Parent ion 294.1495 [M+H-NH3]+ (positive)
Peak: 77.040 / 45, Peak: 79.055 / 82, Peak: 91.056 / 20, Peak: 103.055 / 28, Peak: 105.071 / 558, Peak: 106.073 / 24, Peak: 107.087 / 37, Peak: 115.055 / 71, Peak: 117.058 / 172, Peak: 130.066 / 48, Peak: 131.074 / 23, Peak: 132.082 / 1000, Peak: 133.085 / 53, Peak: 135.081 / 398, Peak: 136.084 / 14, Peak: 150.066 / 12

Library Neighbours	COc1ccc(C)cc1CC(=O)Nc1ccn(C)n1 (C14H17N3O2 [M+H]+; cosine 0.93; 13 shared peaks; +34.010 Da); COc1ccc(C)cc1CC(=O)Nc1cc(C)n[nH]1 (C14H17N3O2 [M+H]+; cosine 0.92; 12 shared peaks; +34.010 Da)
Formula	C19H22N2O2
Fragments	135.081 C9H11O+, 132.082 C9H10N+, 117.058 C8H7N+, 105.071 C8H9+, 79.055 C6H7+
Groups	amide; methoxy; primary amine; benzene ring
Smiles	COc1ccc(C)cc1CC(=O)NC1Cc2ccccc2C1N
Instrument	Bruker timsTOF Pro 2
Collision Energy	40 eV
Ccs	179.7
